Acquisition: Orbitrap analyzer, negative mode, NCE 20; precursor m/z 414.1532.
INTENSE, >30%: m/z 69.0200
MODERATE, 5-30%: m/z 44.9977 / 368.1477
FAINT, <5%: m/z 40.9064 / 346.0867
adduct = [M+HCOO]-
formula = C17H19N7O3
fragments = 368.1477 C17H18N7O3-, 69.0200 CHN4-
smiles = CC12CCC(=O)N1c1ccccc1C(=O)N2CC(=O)NCCn1ncnn1
